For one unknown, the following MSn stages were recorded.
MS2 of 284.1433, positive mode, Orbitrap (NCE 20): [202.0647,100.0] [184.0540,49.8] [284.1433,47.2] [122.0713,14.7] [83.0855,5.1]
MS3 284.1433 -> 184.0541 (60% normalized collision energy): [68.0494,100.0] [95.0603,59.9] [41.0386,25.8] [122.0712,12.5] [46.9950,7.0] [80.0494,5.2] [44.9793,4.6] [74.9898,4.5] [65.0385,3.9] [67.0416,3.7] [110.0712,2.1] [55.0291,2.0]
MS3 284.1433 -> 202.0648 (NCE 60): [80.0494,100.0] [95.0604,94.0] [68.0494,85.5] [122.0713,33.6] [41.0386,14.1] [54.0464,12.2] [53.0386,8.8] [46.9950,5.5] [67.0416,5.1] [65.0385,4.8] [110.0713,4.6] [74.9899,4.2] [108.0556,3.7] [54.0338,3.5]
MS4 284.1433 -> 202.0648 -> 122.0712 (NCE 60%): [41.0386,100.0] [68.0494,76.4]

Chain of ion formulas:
C13H22N3O2S+ -(C6H12O)-> C7H10N3OS+
C13H22N3O2S+ -(C6H10)-> C7H12N3O2S+ -(CH4O2S)-> C6H8N3+
What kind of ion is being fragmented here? [M+H]+
Chemical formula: C13H21N3O2S
Report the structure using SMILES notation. O=S(=O)(CCn1cc(C2CC2)nn1)C1CCCCC1
